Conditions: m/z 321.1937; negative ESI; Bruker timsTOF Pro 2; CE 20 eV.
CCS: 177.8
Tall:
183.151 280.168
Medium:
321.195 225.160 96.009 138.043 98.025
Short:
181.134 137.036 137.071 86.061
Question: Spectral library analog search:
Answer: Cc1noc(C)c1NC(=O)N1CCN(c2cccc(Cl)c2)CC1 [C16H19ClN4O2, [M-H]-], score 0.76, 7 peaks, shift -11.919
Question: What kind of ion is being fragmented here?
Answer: [M-H]-
Question: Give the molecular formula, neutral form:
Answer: C16H26N4O3
Question: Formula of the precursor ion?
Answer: C16H25N4O3-
Question: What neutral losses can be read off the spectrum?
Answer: C2H3N (acetonitrile) to 280.168
Question: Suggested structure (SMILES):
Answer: C(=O)(NCC1CCCN(C(=O)Nc2c(C)noc2C)C1)C(C)C
Question: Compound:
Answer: N-(3,5-dimethyl-1,2-oxazol-4-yl)-3-[(2-methylpropanamido)methyl]piperidine-1-carboxamide
